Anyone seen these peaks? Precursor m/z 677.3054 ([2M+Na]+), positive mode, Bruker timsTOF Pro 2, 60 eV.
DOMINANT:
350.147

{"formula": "C18H21N3O3", "precursor_ion": "C36H42N6NaO6+", "rdbe": "10"}
